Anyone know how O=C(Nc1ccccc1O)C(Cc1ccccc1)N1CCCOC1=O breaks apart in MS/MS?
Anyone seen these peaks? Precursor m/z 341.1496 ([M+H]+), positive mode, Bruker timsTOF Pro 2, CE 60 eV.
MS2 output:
77.0394 171
79.0551 114
80.0503 120
91.0548 520
103.0544 308
105.0704 899
108.0444 87
115.0549 214
117.0579 485
119.0738 115
120.0449 106
120.0809 81
128.0498 121
128.0630 182
130.0656 999
132.0812 467
CCS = 176.4
